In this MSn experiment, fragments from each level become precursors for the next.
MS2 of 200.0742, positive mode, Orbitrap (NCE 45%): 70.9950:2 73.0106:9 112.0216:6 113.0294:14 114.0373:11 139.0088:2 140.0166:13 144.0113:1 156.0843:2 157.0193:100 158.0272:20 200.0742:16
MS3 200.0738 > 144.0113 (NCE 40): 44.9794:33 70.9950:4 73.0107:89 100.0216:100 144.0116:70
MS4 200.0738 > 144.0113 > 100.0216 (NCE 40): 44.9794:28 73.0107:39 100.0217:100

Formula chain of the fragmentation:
C9H14NO2S+ -(C4H8)-> C5H6NO2S+ -(CO2)-> C4H6NS+
- By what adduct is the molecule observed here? [M+H]+
- What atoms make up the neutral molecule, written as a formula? C9H13NO2S
- Give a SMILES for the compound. Cc1nc(CC(C)C)sc1C(=O)O
